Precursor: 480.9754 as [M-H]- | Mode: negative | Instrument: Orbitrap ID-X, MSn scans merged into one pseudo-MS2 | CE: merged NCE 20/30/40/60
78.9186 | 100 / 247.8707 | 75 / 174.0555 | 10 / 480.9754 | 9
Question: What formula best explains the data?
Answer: C19H20Br2N2O3
Question: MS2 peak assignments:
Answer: 247.8707 C6H4Br2N-; 174.0555 C10H8NO2-; 78.9186 Br-
Question: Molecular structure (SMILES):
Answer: CC1(C)OCC(NC(=O)Nc2ccc(Br)cc2Br)C(c2ccccc2)O1
